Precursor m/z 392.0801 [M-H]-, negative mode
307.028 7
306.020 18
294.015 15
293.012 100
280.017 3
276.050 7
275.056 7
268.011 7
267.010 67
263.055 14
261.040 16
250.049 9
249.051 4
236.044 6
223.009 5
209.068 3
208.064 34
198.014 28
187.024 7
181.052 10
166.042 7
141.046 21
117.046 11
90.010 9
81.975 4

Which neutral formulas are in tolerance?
C17H14F3N5OS (+0.7 ppm), C11H22ClFN3O7P (+1.5 ppm), C14H16ClN9OS (-3.4 ppm), C16H22ClF2N3S2 (-9.7 ppm); 162 CHNOPSFCl formulas within 10 ppm
What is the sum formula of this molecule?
C17H14F3N5OS
Report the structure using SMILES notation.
c1cccc(-n2ncc3c(SCC(=O)NCC=C)nc(C(F)(F)F)nc32)c1
MS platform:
Bruker timsTOF Pro 2
Which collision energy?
60 eV
Collision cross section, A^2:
182.5
